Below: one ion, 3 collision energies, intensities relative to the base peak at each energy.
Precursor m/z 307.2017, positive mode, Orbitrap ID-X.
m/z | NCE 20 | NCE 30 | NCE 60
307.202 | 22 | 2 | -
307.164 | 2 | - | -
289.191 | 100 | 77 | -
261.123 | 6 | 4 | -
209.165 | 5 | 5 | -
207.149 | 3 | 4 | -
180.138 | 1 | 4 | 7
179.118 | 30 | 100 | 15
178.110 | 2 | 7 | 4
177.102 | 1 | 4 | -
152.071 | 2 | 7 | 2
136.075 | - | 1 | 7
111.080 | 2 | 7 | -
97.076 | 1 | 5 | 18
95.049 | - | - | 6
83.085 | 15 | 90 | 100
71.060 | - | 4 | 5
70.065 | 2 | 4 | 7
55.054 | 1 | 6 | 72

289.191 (C17H25N2O2+) rules the low-energy spectrum, and 83.085 (C6H11+) rules the high-energy one.
Q: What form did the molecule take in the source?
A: [M+H]+
Q: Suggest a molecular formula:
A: C17H26N2O3
Q: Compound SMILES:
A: O=C(C1CCCCC1)N1CCN(CC(O)c2ccco2)CC1
